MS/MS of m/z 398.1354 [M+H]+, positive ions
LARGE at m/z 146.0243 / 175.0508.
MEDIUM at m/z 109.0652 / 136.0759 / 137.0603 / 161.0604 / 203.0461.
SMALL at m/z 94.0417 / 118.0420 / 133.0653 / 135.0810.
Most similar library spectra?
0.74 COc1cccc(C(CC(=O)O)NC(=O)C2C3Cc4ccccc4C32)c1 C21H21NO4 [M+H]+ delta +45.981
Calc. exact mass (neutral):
397.1274
Formulas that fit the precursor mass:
C20H19N3O6 (+1.9 ppm), C22H24NO2PS (+4.0 ppm), C15H25F2N3O3S2 (-6.1 ppm); 142 CHNOPSFCl formulas within 10 ppm
Formula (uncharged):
C20H19N3O6
Major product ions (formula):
175.0508 C9H7N2O2+, 161.0604 C10H9O2+, 146.0243 C8H4NO2+, 137.0603 C8H9O2+, 109.0652 C7H9O+
Lost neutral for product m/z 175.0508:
C11H13NO4
What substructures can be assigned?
carboxylic acid; amide; methoxy; benzene ring; pyrimidine
Candidate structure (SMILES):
COc1cccc(C(CC(=O)O)NC(=O)Cn2c(=O)[nH]c3ccccc3c2=O)c1
MS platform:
Bruker timsTOF Pro 2
CE:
40 eV
CCS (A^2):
193.1
